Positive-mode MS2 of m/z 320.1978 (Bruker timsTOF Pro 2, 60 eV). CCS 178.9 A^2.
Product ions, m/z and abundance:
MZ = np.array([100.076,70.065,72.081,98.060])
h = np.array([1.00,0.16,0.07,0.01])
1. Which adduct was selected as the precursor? [M+H]+
2. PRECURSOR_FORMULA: C17H26N3O3+
3. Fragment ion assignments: 100.076 C5H10NO+, 72.081 C4H10N+, 70.065 C4H8N+
4. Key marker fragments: 100.076 = methylene-morpholinium
5. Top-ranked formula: C17H25N3O3
6. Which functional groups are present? amide; tertiary amine; benzene ring; morpholine
7. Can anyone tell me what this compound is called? N,N-diethyl-3-[2-(morpholin-4-yl)acetamido]benzamide
8. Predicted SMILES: CCN(CC)C(=O)c1cccc(NC(=O)CN2CCOCC2)c1
